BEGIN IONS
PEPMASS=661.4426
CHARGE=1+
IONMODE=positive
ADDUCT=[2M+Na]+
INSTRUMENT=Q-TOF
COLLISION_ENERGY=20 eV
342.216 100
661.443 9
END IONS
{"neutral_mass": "319.2260", "formula": "C18H29N3O2"}
